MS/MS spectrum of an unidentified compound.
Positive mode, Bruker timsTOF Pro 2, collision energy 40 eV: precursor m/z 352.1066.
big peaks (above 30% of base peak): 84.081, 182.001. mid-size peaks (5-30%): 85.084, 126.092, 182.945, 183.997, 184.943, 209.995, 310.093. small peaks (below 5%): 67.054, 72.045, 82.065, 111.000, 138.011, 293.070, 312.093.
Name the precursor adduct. [M+H]+
Which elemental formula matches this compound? C16H18ClN3O4
Structure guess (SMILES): CC(=O)N1CCC(NC(=O)Cn2c(=O)oc3cc(Cl)ccc32)CC1
